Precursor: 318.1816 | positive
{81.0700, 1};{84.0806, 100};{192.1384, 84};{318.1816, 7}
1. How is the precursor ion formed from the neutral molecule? [M+H]+
2. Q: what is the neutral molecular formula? C17H23N3O3
3. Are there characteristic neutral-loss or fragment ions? 84.0806 = tetrahydropyridinium (piperidine type)
4. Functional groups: amide, methoxy, piperidine
5. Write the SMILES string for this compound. COc1cncc(OC2CCCN(C(=O)C3CC=CCC3)C2)n1
6. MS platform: Orbitrap ID-X
7. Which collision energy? NCE 20
